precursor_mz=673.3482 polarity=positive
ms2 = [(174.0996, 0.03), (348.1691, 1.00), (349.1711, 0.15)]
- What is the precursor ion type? [2M+Na]+
- Formula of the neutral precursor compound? C19H23N3O2
- Formula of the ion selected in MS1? C38H46N6NaO4+
- What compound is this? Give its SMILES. CN(C)c1ncccc1N(C)C(=O)CC1OCCc2ccccc21
- State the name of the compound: 2-(3,4-dihydro-1H-2-benzopyran-1-yl)-N-[2-(dimethylamino)pyridin-3-yl]-N-methylacetamide
- Which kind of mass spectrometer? Bruker timsTOF Pro 2
- CE: 20/40/60 eV combined
- Collision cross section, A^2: 263.2
